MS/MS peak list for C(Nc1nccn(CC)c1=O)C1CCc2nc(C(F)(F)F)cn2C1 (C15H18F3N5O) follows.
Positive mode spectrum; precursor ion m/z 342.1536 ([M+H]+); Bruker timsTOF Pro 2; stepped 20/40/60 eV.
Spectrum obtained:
above 30% of base peak: 342.154. 5-30%: 97.040 124.051 152.083 164.081 183.074 192.114 203.079 302.142 322.147. below 5%: 69.045 149.033 163.067 168.050 282.135 325.128.
CCS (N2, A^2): 169.9
